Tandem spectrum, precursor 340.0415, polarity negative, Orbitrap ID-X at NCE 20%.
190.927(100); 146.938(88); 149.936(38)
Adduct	[M+Cl]-
Formula	C15H15NO4S
